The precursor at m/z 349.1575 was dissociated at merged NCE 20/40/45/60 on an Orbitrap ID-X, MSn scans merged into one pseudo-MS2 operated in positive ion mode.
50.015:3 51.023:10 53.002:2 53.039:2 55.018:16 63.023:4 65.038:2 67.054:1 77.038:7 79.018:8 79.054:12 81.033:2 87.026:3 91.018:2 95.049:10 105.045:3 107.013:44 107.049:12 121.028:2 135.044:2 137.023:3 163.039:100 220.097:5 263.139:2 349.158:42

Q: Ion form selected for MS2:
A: [M+H]+
Q: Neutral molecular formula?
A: C18H24N2O3S
Q: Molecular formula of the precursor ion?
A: C18H25N2O3S+
Q: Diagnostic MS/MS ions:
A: 77.038 = phenyl
Q: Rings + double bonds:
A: 8
Q: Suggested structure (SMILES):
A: O=C(c1cccc2c1OCCO2)N1CCCN(C2CCSC2)CC1
